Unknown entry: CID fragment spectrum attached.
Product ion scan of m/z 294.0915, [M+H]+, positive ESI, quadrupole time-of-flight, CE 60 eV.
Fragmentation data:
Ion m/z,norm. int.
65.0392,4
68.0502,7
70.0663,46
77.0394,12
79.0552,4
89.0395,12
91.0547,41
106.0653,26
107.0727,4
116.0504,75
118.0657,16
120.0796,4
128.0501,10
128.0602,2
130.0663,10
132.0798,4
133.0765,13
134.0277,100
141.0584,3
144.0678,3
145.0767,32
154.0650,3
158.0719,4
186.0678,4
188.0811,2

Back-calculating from [M+H]+, 294.0915 - 1.0073 yields a neutral mass of 293.0842 Da.
Mass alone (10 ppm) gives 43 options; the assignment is C13H15N3O3S, error +2.8 ppm, RDBE 8.
Working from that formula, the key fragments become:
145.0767 C9H9N2+, loss of C4H7NO3S
134.0277 C4H8NO2S+, loss of C9H8N2O
133.0765 C8H9N2+, loss of C5H7NO3S
91.0547 C7H7+, loss of C6H9N3O3S
89.0395 C7H5+, loss of C6H11N3O3S
79.0552 C6H7+, loss of C7H9N3O3S
77.0394 C6H5+, loss of C7H11N3O3S; phenyl
70.0663 C4H8N+, loss of C9H8N2O3S
68.0502 C4H6N+, loss of C9H10N2O3S
Substructures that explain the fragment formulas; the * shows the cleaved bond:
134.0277 *CN1CCCS1(=O)=O
91.0547 *c1ccccc1C
89.0395 *c1ccccc1C
79.0552 *c1ccccc1*
Structure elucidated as C1CN(Cc2nc(-c3ccccc3C)no2)S(=O)(=O)C1; its formula is C13H15N3O3S.
